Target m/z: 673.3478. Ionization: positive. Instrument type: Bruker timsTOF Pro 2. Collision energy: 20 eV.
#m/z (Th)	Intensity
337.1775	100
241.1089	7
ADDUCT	[2M+H]+
FORMULA	C18H20N6O
SMILES	Cc1n[nH]c(C)c1C1CCCN1C(=O)c1ccc(-n2ccnn2)cc1
